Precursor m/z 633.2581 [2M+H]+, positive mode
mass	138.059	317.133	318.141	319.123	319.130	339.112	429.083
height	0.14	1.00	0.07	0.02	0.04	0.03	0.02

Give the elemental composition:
C14H21FN2O3S
Structure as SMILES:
Cc1cc(F)ccc1CCNC(=O)NC(C)CS(C)(=O)=O
MS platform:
Bruker timsTOF Pro 2
Which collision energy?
20 eV
Collision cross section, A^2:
235.5
